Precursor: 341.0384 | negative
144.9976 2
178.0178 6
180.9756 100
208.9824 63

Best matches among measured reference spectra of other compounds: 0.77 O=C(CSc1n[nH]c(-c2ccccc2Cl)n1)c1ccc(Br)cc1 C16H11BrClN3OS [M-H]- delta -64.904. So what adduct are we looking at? [M-H]-. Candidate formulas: C15H11ClN6S (+0.7 ppm), C11H10N4O9 (+2.6 ppm), C20H7F5 (-3.3 ppm), C11H17F2N2O2PS2 (+5.7 ppm), C9H19Cl2F2N2O3P (-6.3 ppm); 130 CHNOPSFCl formulas within 10 ppm. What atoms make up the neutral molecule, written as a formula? C15H11ClN6S. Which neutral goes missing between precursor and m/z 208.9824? C7H6N3. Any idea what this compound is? 3-(4-chlorophenyl)-5-[({imidazo[1,2-a]pyrimidin-2-yl}methyl)sulfanyl]-4H-1,2,4-triazole. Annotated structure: C(Sc1nnc(-c2ccc(Cl)cc2)[nH]1)c1cn2cccnc2n1. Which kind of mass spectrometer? Bruker timsTOF Pro 2. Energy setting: 40 eV. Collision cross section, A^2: 181.3.
